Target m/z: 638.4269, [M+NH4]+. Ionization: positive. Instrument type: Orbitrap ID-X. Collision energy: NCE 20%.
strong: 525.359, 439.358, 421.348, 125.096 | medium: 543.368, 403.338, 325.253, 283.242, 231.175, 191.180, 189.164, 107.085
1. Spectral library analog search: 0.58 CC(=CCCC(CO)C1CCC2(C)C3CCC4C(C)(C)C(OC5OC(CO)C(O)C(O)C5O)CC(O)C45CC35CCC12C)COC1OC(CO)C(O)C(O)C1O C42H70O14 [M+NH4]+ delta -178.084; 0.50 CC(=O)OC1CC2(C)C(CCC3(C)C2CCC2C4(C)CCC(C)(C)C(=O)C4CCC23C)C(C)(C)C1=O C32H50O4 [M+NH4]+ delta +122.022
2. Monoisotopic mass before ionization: 620.3924
3. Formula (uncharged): C35H56O9
4. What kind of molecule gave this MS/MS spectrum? Triterpenoids
5. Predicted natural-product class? Terpenoids / Triterpenoids
6. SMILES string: C1CC2(C)C(C(OC(C)=O)CC3C4(C)CCC(OC(=O)CC(=O)O)C(C)(C)C4CCC32C)C1(O)C(C)(O)CCC(O)C(=C)C
7. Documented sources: Betula pendula
